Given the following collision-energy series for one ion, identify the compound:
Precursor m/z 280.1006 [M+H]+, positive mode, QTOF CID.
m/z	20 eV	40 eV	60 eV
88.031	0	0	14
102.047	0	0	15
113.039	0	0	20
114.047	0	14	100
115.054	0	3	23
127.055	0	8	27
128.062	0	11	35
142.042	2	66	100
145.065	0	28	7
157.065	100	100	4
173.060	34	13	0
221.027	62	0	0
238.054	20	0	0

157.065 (C11H9O+) dominates at low energy and 142.042 (C10H6O+) at high energy.
Fragments: 238.054 C11H12NO3S+, 221.027 C11H9O3S+, 157.065 C11H9O+, 145.065 C10H9O+, 142.042 C10H6O+, 128.062 C10H8+, 127.055 C10H7+, 114.047 C9H6+
Formula: C14H17NO3S
Smiles: COc1ccc2cc(S(=O)(=O)NC(C)C)ccc2c1
